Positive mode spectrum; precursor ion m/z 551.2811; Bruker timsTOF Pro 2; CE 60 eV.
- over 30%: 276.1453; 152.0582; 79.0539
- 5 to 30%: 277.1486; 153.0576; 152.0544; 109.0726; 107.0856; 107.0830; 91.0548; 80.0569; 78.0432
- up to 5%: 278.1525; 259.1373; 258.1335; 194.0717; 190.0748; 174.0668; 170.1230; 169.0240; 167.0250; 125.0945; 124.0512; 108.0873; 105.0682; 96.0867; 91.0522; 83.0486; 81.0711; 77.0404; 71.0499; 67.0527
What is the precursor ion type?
[2M+H]+
Elemental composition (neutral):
C13H17N5O2
Which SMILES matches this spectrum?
Cn1nnc2c(=O)n(CC3CCC4(CCC4)O3)cnc21
Name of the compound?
3-methyl-6-({5-oxaspiro[3.4]octan-6-yl}methyl)-3H,6H,7H-[1,2,3]triazolo[4,5-d]pyrimidin-7-one
